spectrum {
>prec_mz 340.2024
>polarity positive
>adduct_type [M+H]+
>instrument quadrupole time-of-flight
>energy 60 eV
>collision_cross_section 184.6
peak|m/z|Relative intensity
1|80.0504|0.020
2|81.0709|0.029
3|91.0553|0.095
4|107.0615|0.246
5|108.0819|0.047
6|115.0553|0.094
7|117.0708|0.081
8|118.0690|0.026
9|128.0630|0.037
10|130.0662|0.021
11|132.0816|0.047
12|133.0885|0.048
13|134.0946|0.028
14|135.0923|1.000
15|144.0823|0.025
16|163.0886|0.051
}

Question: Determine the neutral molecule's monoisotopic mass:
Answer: 339.1947
Question: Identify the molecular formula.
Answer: C20H25N3O2
Question: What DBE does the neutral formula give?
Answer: 10
Question: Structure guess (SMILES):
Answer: CC1(c2ccccc2)CN(C(=O)Cc2n[nH]c3c2CCCC3)CCO1
Question: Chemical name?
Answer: 1-(2-methyl-2-phenylmorpholin-4-yl)-2-(4,5,6,7-tetrahydro-1H-indazol-3-yl)ethan-1-one
